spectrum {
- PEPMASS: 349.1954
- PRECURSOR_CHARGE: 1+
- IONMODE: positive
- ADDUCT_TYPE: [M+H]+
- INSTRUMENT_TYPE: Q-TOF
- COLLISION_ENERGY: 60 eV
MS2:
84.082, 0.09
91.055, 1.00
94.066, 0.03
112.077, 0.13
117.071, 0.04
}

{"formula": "C19H28N2O2S", "name": "1-[2-(benzylsulfanyl)propanoyl]-N-propylpiperidine-4-carboxamide", "smiles": "c1ccc(CSC(C)C(=O)N2CCC(C(=O)NCCC)CC2)cc1"}
